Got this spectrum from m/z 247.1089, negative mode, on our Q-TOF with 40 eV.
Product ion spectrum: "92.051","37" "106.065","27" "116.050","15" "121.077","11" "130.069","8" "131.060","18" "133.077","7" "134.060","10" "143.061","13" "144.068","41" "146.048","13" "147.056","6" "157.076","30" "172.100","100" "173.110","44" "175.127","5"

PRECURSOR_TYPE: [M-H]-. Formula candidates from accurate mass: C13H16N2O3 (+0.3 ppm), C10H17FN2O4 (-4.3 ppm), C11H21O4P (-6.3 ppm), C12H21ClO3 (-7.0 ppm), C13H19ClF2 (+7.4 ppm); 10 CHNOPSFCl formulas within 10 ppm. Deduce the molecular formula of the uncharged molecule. C13H16N2O3. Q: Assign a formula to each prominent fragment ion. 173.110 C11H13N2-, 172.100 C11H12N2-, 157.076 C10H9N2-, 146.048 C8H6N2O-, 144.068 C6H10NO3-, 143.061 C9H7N2-, 121.077 C7H9N2-, 92.051 C6H6N-. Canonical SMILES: c1ccc(C(=O)N(CC(=O)O)CC2CC2)nc1C. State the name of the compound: 2-[N-(cyclopropylmethyl)-1-(6-methylpyridin-2-yl)formamido]acetic acid.
